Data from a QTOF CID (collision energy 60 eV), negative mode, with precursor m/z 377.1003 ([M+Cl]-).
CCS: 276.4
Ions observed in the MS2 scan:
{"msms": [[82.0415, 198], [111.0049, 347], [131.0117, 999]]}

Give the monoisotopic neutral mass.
342.1304
MolecularFormula:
C15H17F3N4O2
Which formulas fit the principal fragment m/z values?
131.0117 C6H2F3-, 111.0049 C6HF2-, 82.0415 C3H4N3-
Candidate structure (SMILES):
CC(C)n1nccc1NC(=O)NC(CO)c1cc(F)c(F)c(F)c1
